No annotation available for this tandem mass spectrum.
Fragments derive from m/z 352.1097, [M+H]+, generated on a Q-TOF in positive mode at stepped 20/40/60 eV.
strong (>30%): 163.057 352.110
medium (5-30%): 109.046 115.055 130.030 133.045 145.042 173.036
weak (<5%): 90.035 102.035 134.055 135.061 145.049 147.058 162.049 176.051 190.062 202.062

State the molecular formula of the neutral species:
C19H14FN3O3
SMILES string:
Cc1c(CNC(=O)c2n[nH]c(=O)c3ccccc23)oc2ccc(F)cc12
